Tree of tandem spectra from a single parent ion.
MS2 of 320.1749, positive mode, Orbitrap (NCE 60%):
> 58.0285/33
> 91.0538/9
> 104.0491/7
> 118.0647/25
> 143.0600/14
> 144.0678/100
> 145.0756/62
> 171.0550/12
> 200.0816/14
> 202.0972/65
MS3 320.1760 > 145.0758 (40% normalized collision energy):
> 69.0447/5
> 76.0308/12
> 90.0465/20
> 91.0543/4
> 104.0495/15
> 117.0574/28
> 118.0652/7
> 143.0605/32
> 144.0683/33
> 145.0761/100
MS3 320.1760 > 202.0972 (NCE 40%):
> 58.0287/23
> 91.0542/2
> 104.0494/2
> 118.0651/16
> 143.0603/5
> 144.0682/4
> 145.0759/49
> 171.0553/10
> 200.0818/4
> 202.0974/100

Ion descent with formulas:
C20H22N3O+ -(C11H13NO)-> C9H9N2+
C20H22N3O+ -(C9H10)-> C11H12N3O+
1. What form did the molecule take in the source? [M+H]+
2. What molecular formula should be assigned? C20H21N3O
3. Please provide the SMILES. CC(c1ccc(C)cc1)N(C)C(=O)c1ccc(-n2ccnc2)cc1
